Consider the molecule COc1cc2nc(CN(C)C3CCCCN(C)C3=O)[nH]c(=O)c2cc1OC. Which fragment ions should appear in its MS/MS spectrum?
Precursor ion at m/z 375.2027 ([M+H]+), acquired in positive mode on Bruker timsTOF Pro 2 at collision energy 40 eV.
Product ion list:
{"Mz": [84.081,98.097,141.140,169.135,219.077,234.088,248.104,249.111],
 "I": [27,100,30,74,25,26,16,12]}
Collision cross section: 191.7
